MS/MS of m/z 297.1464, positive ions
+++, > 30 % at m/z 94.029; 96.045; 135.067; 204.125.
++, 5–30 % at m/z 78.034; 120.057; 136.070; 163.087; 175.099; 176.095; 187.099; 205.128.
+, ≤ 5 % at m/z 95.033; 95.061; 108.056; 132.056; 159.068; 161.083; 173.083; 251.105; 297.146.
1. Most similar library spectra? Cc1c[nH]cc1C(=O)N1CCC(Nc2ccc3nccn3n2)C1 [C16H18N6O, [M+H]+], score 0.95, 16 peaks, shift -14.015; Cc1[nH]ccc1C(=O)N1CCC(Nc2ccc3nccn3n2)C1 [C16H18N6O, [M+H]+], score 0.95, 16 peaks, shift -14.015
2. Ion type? [M+H]+
3. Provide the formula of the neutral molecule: C15H16N6O
4. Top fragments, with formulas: 204.125 C10H14N5+; 135.067 C6H7N4+; 94.029 C5H4NO+
5. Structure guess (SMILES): O=C(c1cc[nH]c1)N1CCC(Nc2ccc3nccn3n2)C1
6. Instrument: Bruker timsTOF Pro 2
7. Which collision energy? 40 eV
8. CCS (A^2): 172.9
